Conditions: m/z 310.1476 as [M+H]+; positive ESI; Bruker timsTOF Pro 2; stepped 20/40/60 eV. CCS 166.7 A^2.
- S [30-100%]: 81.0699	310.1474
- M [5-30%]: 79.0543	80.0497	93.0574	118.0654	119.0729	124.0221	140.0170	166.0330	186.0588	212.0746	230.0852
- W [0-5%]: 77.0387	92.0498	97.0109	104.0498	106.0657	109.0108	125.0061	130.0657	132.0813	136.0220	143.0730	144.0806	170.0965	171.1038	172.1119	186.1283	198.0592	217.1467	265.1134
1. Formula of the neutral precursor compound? C16H23NO3S
2. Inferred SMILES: CCS(=O)(=O)c1ccccc1N1CCOC2(CCCC2)C1
3. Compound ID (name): 9-[2-(ethanesulfonyl)phenyl]-6-oxa-9-azaspiro[4.5]decane
